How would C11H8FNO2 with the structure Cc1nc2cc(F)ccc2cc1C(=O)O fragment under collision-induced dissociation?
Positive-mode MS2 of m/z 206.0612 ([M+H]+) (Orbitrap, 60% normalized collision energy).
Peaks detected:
high (>30%): 133.0447 160.0557. mid (5-30%): 134.0399 140.0494 146.0399 161.0636 162.0714 164.0507.
